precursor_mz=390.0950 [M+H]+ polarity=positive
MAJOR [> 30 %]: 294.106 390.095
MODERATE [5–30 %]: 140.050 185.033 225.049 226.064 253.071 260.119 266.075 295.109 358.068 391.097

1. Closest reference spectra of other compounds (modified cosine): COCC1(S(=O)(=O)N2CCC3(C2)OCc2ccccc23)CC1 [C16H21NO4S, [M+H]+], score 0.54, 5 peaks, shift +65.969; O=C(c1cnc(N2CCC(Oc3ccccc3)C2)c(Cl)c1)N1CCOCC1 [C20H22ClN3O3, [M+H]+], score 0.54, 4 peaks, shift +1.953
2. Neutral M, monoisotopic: 389.0868
3. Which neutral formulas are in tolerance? C15H12FN7O5 (-1.7 ppm), C18H19N3O3S2 (+2.4 ppm), C11H19F3N5O3PS (-5.4 ppm), C14H15N9OS2 (+9.3 ppm), C10H20FN5O6S2 (+9.8 ppm); 160 CHNOPSFCl formulas within 10 ppm
4. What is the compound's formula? C18H19N3O3S2
5. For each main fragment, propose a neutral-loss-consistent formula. 358.068 C17H16N3O2S2+, 294.106 C17H16N3S+, 266.075 C15H12N3S+, 225.049 C13H9N2S+
6. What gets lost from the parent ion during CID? CH4O (methanol) to 358.068
7. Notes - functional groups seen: sulfone, methoxy, benzene ring, thiophene, pyrimidine
8. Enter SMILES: COCc1nc(N2CCS(=O)(=O)CC2)c2c(-c3ccccc3)csc2n1
9. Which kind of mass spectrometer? Bruker timsTOF Pro 2
10. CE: 20/40/60 eV combined
11. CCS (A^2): 190.0
